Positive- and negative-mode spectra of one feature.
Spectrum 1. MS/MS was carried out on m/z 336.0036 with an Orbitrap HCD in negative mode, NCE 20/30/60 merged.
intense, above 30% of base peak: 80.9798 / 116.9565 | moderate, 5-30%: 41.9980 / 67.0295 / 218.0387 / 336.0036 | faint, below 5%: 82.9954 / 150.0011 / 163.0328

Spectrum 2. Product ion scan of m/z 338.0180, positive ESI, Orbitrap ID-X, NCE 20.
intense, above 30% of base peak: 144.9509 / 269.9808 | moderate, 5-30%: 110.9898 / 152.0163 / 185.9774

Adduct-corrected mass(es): 337.0109 from 336.0036 as [M-H]-, 337.0107 from 338.0180 as [M+H]+.
{"formula": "C14H12ClN3OS2", "fragments": "from the [M+H]+ precursor, 269.9808 C11H9ClNOS2+; 185.9774 C7H5ClNOS+; 152.0163 C7H6NOS+; 144.9509 C5H2ClOS+; 110.9898 C5H3OS+", "smiles": "O=C(NCC(c1cccs1)n1cccn1)c1ccc(Cl)s1"}
